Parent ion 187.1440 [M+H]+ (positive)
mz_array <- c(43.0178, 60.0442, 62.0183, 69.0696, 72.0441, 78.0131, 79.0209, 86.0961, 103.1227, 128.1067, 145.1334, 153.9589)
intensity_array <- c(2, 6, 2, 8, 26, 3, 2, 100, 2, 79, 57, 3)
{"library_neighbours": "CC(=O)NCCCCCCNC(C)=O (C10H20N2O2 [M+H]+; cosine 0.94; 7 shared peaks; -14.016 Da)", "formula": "C9H18N2O2", "class": "Carboxylic acids and derivatives / Carboxylic acid derivatives", "smiles": "CC(=O)NCCCCCNC(C)=O", "name": "N-(5-acetamidopentyl)acetamide", "instrument": "Orbitrap ID-X", "collision_energy": "30% (normalized)"}
